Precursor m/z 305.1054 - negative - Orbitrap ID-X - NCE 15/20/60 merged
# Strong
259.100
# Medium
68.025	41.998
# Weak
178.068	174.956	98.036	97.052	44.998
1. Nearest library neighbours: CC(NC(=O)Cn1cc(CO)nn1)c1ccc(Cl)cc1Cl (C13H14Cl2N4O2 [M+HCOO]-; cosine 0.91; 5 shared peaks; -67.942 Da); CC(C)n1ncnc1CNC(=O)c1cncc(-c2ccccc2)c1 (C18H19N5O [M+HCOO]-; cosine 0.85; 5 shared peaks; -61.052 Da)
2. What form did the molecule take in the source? [M+HCOO]-
3. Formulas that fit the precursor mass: C9H18F2O6 (+0.2 ppm), C13H13FN4O (-0.5 ppm), C16H12N4 (+3.8 ppm); 10 CHNOPSFCl formulas within 5 ppm
4. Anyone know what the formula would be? C13H13FN4O
5. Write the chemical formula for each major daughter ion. 259.100 C13H12FN4O-; 178.068 C10H9FNO-; 68.025 C2H2N3-; 41.998 CNO-
6. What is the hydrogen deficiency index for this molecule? 9
7. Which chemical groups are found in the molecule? amide, benzene ring, aryl fluoride
8. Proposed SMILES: O=C(NCc1ncn[nH]1)C1CC1c1ccc(F)cc1
9. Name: (1R,2R)-2-(4-fluorophenyl)-N-[(4H-1,2,4-triazol-3-yl)methyl]cyclopropane-1-carboxamide
